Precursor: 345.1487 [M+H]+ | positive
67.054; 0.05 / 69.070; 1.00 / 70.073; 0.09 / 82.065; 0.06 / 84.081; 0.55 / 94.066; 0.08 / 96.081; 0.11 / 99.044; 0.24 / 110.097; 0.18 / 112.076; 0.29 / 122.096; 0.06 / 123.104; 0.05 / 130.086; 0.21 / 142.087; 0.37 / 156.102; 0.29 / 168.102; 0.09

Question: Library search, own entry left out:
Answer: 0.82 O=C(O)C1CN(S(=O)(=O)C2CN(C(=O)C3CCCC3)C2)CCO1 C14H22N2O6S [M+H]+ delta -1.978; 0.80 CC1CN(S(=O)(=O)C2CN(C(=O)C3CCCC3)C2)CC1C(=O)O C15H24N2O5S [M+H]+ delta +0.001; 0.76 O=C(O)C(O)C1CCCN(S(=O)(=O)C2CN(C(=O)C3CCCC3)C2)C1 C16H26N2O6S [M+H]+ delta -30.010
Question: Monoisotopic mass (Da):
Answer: 344.1406
Question: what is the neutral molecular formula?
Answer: C15H24N2O5S
Question: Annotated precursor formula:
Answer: C15H25N2O5S+
Question: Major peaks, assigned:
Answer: 130.086 C6H12NO2+; 112.076 C6H10NO+; 110.097 C7H12N+; 99.044 C5H7O2+; 96.081 C6H10N+; 94.066 C6H8N+; 84.081 C5H10N+; 69.070 C5H9+
Question: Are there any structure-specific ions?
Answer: 84.081 = tetrahydropyridinium (piperidine type)
Question: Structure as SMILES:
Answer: O=C(O)C1CCCN(S(=O)(=O)C2CN(C(=O)C3CCCC3)C2)C1
Question: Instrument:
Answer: Bruker timsTOF Pro 2
Question: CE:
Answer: 60 eV
Question: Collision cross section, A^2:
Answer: 179.2
